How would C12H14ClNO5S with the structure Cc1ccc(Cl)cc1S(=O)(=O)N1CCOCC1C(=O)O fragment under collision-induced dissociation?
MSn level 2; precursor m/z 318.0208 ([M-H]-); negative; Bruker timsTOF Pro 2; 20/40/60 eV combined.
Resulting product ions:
79.9564	3
125.0167	19
139.0317	3
141.0114	72
188.9780	100
204.9726	38
210.0683	3
230.0041	28
318.0216	21
